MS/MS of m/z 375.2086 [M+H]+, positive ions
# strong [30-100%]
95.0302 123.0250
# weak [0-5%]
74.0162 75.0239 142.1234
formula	C21H27FN2O3
smiles	O=C(c1ccc(F)cc1)N1CCCC(C(=O)N2CCOC3CCCCC32)C1
instrument	Bruker timsTOF Pro 2
collision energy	60 eV
ccs	190.9
